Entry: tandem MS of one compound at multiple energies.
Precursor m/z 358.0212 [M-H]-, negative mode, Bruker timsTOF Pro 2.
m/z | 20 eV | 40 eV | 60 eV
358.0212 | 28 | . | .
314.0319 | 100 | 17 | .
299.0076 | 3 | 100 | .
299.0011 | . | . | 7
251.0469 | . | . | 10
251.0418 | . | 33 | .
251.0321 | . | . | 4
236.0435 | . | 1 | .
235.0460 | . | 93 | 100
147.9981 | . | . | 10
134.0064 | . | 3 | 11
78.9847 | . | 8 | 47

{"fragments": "314.0319 C16H12NO2S2-; 299.0076 C15H9NO2S2-; 78.9847 CH3O2S-", "formula": "C17H13NO4S2", "smiles": "CS(=O)(=O)c1ccc(-c2csc(-c3cccc(C(=O)O)c3)n2)cc1", "name": "3-[4-(4-methanesulfonylphenyl)-1,3-thiazol-2-yl]benzoic acid"}
